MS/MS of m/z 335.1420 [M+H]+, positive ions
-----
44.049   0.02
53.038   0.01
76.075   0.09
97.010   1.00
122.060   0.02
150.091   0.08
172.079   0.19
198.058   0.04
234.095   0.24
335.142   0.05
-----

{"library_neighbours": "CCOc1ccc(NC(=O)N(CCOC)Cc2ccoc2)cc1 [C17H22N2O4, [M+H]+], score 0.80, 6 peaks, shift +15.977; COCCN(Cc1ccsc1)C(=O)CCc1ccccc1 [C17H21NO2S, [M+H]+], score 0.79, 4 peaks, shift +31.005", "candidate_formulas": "C17H22N2O3S (-1.2 ppm), C18H15FN6 (+1.5 ppm), C17H19F5O (-2.6 ppm), C12H22F4N2O2S (+2.7 ppm); 33 CHNOPSFCl formulas within 5 ppm", "formula": "C17H22N2O3S", "fragments": "172.079 C8H14NOS+, 97.010 C5H5S+, 76.075 C3H10NO+", "smiles": "CCOc1ccccc1NC(=O)N(CCOC)Cc1ccsc1", "instrument": "Orbitrap ID-X", "collision_energy": "NCE 15/20/60 merged"}
